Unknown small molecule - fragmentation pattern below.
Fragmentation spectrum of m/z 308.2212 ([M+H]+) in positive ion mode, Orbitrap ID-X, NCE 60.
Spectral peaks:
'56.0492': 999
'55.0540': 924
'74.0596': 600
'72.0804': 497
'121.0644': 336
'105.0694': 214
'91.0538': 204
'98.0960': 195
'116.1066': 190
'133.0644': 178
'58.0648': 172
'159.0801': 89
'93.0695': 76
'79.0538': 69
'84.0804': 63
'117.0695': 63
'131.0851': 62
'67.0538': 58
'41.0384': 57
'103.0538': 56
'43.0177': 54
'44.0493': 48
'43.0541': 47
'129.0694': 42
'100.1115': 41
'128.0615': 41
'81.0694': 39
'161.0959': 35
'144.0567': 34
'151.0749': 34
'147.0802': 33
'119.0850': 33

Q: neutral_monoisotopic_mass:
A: 307.2147
Q: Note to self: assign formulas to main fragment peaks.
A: 121.0644 C8H9O+; 74.0596 C3H8NO+; 72.0804 C4H10N+; 56.0492 C3H6N+; 55.0540 C4H7+
Q: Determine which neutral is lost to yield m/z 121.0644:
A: C10H21NO2
Q: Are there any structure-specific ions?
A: 91.0538 = benzyl/tropylium
Q: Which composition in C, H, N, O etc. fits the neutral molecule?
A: C18H29NO3
Q: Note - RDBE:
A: 5
Q: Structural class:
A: Tyrosols and derivatives
Q: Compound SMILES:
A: CC(C)NCC(O)COc1ccc(CCOCC2CC2)cc1
Q: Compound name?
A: Levobetaxolol
